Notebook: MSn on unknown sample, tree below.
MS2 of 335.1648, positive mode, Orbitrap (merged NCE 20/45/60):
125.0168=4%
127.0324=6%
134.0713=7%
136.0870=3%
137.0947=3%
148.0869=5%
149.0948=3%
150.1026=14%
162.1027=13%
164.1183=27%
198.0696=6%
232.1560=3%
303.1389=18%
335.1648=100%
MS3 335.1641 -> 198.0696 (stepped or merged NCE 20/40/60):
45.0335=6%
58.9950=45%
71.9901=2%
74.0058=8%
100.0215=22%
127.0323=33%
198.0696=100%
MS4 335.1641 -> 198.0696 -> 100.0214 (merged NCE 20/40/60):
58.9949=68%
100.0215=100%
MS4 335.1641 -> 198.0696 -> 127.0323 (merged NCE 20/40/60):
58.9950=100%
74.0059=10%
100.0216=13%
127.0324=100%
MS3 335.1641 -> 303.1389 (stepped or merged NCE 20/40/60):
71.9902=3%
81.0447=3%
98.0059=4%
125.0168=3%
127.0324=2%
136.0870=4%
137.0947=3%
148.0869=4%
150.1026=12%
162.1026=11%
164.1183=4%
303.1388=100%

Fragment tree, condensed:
C15H23N6OS+ -(C7H11N3)-> C8H12N3OS+
C15H23N6OS+ -(CH4O)-> C14H19N6S+
Q: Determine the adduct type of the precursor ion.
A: [M+H]+
Q: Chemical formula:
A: C15H22N6OS
Q: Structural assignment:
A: CCc1c(C)ncnc1N1CCN(c2nc(COC)ns2)CC1
